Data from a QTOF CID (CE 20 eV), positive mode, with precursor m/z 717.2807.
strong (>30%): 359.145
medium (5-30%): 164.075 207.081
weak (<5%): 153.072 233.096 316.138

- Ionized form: [2M+H]+
- Elemental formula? C16H23FN2O4S
- Structure, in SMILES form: COc1cccc(F)c1C(C)NC(=O)NC1CCC(C)S(=O)(=O)C1
